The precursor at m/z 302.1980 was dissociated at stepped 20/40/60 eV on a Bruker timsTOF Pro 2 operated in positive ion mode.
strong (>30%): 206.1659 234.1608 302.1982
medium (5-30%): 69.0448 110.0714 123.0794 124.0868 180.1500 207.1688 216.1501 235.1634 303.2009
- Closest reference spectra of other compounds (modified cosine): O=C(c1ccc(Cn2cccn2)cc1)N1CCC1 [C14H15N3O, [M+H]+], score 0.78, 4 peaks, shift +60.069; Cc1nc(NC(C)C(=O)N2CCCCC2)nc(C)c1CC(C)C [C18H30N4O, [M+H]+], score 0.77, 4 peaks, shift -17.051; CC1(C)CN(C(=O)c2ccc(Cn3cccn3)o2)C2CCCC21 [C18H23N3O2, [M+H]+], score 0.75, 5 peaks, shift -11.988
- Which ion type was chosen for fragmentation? [M+H]+
- Elemental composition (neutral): C16H23N5O
- Substructures: amide, imidazole, pyrazole
- Name: N-[3-(cyclohexylmethyl)-1H-pyrazol-5-yl]-2-(1H-imidazol-1-yl)propanamide
- Predicted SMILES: CC(C(=O)Nc1cc(CC2CCCCC2)n[nH]1)n1ccnc1
